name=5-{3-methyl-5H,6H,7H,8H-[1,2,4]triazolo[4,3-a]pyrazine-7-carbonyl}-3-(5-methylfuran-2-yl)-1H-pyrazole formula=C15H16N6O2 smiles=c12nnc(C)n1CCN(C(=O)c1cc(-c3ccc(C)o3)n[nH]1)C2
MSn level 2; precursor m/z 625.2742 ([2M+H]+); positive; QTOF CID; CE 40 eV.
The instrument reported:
(313.141,1.000)
(139.100,0.094)
CCS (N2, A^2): 255.7
